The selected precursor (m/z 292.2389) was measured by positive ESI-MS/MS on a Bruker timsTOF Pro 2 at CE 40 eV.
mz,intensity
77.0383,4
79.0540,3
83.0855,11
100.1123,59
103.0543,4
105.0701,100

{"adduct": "[M+H]+", "neutral_mass": "291.2311", "precursor_ion": "C17H30N3O+", "fragments": "105.0701 C8H9+, 103.0543 C8H7+, 100.1123 C6H14N+, 83.0855 C6H11+, 77.0383 C6H5+", "diagnostic_ions": "77.0383 = phenyl", "formula": "C17H29N3O", "rdbe": "5", "groups": "tertiary amine, urea, benzene ring", "smiles": "CCC(CC)(CNC(=O)NCc1ccc(C)cc1)N(C)C"}
